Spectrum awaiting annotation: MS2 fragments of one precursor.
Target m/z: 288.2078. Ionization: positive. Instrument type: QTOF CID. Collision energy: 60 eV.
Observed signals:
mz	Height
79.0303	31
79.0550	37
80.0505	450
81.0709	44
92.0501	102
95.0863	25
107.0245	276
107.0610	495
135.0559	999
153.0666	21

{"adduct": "[M+H]+", "neutral_mass": "287.1998", "precursor_ion": "C17H26N3O+", "fragments": "135.0559 C7H7N2O+; 107.0610 C6H7N2+; 80.0505 C5H6N+", "formula": "C17H25N3O", "rdbe": "7", "groups": "amide, imidazole", "smiles": "CC(C)C1N(C(=O)c2c[nH]c(C3CC3)n2)CC12CCCC2"}
